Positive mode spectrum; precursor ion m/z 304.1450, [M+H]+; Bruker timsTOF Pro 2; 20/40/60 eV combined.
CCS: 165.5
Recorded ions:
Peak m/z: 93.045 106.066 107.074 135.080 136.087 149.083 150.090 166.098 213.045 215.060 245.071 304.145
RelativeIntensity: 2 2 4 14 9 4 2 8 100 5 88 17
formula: C11H21N5O3S
smiles: CCN(C)S(=O)(=O)NC1CCCn2nc(COC)nc21
